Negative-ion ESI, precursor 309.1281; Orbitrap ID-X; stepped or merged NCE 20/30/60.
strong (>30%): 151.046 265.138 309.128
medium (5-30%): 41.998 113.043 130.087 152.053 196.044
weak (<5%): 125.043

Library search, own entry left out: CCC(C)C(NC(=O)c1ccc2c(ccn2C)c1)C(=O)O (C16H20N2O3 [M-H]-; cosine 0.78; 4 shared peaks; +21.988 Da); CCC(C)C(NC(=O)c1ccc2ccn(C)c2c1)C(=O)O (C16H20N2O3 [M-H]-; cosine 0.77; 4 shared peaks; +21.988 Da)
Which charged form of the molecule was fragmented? [M-H]-
Neutral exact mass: 310.1351
Formula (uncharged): C15H22N2O3S
Main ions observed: 265.138 C14H21N2OS-; 196.044 C9H10NO2S-; 152.053 C8H10NS-; 151.046 C8H9NS-; 41.998 CNO-
Precursor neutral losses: CO2 (carbon dioxide) to 265.138
Can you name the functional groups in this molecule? carboxylic acid, amide, secondary amine, thiophene
Propose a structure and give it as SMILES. CCCCNCC(=O)Nc1sc2c(c1C(=O)O)CCCC2
